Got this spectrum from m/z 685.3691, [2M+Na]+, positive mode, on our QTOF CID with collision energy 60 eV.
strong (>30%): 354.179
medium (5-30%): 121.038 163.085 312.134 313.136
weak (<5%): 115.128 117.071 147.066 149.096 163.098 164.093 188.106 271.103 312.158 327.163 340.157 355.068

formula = C18H25N3O3
smiles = COc1ccc(C)cc1C(C)NC(=O)NCc1cc(C(C)C)no1
name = 1-[1-(2-methoxy-5-methylphenyl)ethyl]-3-{[3-(propan-2-yl)-1,2-oxazol-5-yl]methyl}urea
